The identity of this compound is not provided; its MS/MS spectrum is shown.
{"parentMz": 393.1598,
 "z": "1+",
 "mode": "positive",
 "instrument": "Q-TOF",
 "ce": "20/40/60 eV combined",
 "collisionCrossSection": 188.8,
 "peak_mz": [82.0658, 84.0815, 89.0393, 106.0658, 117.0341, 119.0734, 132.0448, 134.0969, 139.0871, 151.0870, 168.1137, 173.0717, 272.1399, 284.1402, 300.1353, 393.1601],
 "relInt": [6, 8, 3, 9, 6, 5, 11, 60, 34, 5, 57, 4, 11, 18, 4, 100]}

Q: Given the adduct [M+H]+, what is the neutral mass? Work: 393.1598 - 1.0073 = 392.1525 Da.
Accurate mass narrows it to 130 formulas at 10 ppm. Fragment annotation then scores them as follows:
C18H21F5N2O2 +0.5 ppm, 100%
C16H18F2N8O2 +1.1 ppm, 100%
C18H24N4O4S +1.8 ppm, 100%
Spectrum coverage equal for C18H24N4O4S and C18H21F5N2O2. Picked C18H24N4O4S, +1.8 ppm, RDBE 9.
Formulas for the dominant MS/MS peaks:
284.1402 C16H18N3O2+, loss of C2H7NO2S
272.1399 C15H18N3O2+, loss of C3H7NO2S
168.1137 C8H14N3O+, loss of C10H11NO3S
139.0871 C7H11N2O+, loss of C11H14N2O3S
134.0969 C9H12N+, loss of C9H13N3O4S
132.0448 C8H6NO+, loss of C10H19N3O3S
106.0658 C7H8N+, loss of C11H17N3O4S
Bond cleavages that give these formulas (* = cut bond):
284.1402 *c1ccc(CC(=O)N2CCCC(c3nc(C)no3)C2)cc1
272.1399 *c1ccc(CC(=O)N2CCCC(c3nc(*)no3)C2)cc1
168.1137 *N1CCCC(c2nc(C)no2)C1
The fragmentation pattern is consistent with CCNS(=O)(=O)c1ccc(CC(=O)N2CCCC(c3nc(C)no3)C2)cc1, formula C18H24N4O4S.
